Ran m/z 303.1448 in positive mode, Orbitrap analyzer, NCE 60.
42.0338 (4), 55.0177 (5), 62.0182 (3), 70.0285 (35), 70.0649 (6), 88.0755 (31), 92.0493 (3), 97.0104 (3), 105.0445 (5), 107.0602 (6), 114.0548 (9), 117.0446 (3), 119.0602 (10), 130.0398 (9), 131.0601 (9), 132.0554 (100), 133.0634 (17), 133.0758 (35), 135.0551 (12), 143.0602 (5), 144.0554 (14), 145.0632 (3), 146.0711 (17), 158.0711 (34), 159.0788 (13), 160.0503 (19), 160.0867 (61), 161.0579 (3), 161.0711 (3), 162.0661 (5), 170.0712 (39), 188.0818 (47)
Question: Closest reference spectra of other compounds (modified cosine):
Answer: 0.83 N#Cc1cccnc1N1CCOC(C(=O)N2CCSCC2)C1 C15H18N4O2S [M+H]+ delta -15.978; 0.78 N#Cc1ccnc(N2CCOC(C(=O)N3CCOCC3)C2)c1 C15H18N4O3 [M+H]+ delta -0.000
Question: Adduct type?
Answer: [M+H]+
Question: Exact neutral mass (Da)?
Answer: 302.1379
Question: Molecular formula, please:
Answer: C15H18N4O3
Question: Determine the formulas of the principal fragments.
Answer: 188.0818 C10H10N3O+; 170.0712 C10H8N3+; 160.0867 C9H10N3+; 133.0758 C8H9N2+; 132.0554 C7H6N3+
Question: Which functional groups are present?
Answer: amide, nitrile, pyridine, morpholine
Question: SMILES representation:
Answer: N#Cc1ccncc1N1CCOC(C(=O)N2CCOCC2)C1
